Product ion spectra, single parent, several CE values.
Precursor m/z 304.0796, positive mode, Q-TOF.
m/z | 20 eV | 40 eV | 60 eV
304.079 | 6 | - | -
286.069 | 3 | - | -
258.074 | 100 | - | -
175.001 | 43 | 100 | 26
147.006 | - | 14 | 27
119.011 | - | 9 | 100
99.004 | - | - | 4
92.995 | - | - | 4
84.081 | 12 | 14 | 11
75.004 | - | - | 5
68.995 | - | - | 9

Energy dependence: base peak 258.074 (C12H11F3NO2+) at low CE -> 119.011 (C5H2F3+) at high CE.
- Ion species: [M+H]+
- Formula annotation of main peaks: 258.074 C12H11F3NO2+, 175.001 C7H2F3O2+, 147.006 C6H2F3O+, 119.011 C5H2F3+, 84.081 C5H10N+
- What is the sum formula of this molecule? C13H12F3NO4
- Give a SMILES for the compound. O=C(O)C1CCCCN1C(=O)c1cc(F)c(F)c(O)c1F
